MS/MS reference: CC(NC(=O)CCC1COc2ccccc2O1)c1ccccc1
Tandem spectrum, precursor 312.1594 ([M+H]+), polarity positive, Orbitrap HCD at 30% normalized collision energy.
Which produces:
strong (>30%): 105.070 [C8H9+] 191.070 [C11H11O3+]
medium (5-30%): 98.060 [C5H8NO+] 147.044 [C9H7O2+] 173.060 [C11H9O2+]
weak (<5%): 83.049 [C5H7O+] 149.060 [C9H9O2+] 208.097 [C11H14NO3+]
